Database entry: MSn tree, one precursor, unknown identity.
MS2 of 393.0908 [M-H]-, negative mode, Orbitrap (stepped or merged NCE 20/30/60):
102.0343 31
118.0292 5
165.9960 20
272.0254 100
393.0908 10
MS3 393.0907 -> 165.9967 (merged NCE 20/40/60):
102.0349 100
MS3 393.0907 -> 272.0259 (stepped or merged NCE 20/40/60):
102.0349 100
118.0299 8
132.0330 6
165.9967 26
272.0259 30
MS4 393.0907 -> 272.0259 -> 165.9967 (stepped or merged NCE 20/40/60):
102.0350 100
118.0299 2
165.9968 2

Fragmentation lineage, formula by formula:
C21H17N2O4S- -(C14H13NO2)-> C7H4NO2S-
C21H17N2O4S- -(C8H9O)-> C13H8N2O3S- -(C6H4NO)-> C7H4NO2S-
{"formula": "C21H18N2O4S", "smiles": "COc1ccc(CN(C2=NS(=O)(=O)c3ccccc32)c2ccc(O)cc2)cc1"}
